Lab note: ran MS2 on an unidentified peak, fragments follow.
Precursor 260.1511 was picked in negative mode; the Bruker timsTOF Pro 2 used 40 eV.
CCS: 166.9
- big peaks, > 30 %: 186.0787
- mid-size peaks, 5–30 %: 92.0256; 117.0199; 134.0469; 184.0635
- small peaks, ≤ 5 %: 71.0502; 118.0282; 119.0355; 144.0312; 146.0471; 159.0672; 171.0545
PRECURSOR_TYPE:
[M-H]-
Identify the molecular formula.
C13H19N5O
Structure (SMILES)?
CC(C)COC1CCN(c2ncnc3nc[nH]c23)C1
